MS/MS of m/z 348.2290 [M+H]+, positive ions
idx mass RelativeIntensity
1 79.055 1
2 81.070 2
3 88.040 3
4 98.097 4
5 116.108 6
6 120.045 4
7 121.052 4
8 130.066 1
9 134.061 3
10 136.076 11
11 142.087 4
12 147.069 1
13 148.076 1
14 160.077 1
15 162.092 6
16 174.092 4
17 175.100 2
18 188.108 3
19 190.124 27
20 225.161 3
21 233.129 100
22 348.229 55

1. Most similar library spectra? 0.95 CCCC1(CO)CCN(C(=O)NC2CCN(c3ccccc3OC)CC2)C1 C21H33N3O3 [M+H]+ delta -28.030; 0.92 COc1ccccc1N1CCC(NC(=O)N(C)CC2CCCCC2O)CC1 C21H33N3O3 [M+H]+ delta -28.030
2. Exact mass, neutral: 347.2209
3. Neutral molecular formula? C19H29N3O3
4. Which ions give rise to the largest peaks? 233.129 C13H17N2O2+; 190.124 C12H16NO+; 174.092 C11H12NO+; 162.092 C10H12NO+; 142.087 C7H12NO2+; 136.076 C8H10NO+; 121.052 C7H7NO+; 116.108 C6H14NO+
5. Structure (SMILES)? COc1ccccc1N1CCC(NC(=O)N2CCCC(CO)C2)CC1
6. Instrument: Bruker timsTOF Pro 2
7. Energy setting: stepped 20/40/60 eV
8. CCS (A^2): 184.7
